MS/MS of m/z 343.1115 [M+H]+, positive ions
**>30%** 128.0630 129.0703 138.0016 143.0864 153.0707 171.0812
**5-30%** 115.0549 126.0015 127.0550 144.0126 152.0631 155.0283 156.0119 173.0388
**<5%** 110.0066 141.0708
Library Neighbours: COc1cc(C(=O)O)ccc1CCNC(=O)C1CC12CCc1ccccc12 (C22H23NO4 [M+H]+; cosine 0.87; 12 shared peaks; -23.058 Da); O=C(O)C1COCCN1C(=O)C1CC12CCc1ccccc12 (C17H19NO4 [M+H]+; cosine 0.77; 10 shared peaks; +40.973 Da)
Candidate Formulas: C14H21ClF2O5 (-1.0 ppm), C18H18N2O3S (+1.2 ppm), C16H20F2N2S2 (+1.8 ppm), C13H16F2N6OS (-9.4 ppm); 86 CHNOPSFCl formulas within 10 ppm
Formula: C18H18N2O3S
Precursor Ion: C18H19N2O3S+
Smiles: O=C(O)c1csc(CCNC(=O)C2CC23CCc2ccccc23)n1
Name: 2-[2-({2',3'-dihydrospiro[cyclopropane-1,1'-inden]-3-yl}formamido)ethyl]-1,3-thiazole-4-carboxylic acid
Instrument: Bruker timsTOF Pro 2
Collision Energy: 40 eV
Ccs: 182.9
